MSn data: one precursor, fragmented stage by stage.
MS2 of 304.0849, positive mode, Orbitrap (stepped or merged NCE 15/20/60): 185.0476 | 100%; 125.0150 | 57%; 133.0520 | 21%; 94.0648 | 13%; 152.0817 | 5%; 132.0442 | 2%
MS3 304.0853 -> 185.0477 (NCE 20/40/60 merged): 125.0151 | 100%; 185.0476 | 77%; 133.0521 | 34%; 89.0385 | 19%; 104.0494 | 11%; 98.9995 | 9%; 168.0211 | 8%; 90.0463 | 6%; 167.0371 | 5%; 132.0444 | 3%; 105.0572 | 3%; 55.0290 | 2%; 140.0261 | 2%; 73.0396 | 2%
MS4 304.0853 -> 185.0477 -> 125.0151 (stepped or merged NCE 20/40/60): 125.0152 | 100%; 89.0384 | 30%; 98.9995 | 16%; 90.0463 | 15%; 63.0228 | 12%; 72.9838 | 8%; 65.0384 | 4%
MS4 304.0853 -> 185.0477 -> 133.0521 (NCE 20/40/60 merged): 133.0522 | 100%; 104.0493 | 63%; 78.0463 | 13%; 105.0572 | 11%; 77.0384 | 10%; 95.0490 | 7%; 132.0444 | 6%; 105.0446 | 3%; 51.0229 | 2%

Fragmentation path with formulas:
C15H15ClN3O2+ -(C7H5NO)-> C8H10ClN2O+ -(CH4N2O)-> C7H6Cl+
ADDUCT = [M+H]+
FORMULA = C15H14ClN3O2
SMILES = Clc1ccccc1CC(=O)NNC(=O)Nc1ccccc1
